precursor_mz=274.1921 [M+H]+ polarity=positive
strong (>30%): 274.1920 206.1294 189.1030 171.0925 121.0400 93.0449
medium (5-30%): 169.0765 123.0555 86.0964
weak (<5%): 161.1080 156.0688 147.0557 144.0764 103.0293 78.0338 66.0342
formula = C16H23N3O
rdbe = 7
smiles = CC1CCN(C(=O)c2cccnc2NC2CCCC2)C1
name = N-cyclopentyl-3-(3-methylpyrrolidine-1-carbonyl)pyridin-2-amine
instrument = Bruker timsTOF Pro 2
collision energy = stepped 20/40/60 eV
ccs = 169.1
